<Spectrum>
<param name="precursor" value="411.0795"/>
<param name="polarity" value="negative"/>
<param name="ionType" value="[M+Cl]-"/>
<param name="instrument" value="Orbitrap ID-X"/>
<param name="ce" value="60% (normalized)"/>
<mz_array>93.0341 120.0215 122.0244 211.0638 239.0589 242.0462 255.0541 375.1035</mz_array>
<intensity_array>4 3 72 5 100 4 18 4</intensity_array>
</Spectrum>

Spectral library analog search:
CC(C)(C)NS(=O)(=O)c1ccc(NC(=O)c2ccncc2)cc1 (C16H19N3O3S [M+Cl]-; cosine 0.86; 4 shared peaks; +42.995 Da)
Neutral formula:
C18H20N2O5S
What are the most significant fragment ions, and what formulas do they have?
375.1035 C18H19N2O5S-, 122.0244 C6H4NO2-, 93.0341 C6H5O-
Structure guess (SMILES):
CCN(CC)S(=O)(=O)c1ccc(NC(=O)c2ccc3c(c2)OCO3)cc1
